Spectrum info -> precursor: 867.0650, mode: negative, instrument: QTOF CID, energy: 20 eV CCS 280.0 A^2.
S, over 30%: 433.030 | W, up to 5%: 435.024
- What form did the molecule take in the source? [2M-H]-
- Neutral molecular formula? C17H14N4O6S2
